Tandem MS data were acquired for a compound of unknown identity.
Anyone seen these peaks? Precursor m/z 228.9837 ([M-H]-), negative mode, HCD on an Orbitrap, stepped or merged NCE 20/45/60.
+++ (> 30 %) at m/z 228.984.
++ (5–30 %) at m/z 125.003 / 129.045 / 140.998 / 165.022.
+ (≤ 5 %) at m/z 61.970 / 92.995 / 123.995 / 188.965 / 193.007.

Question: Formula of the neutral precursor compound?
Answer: C8H7ClN2O2S
Question: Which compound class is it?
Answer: Benzothiadiazines
Question: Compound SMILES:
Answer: CC1=NS(=O)(=O)c2cc(Cl)ccc2N1
Question: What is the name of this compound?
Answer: diazoxide
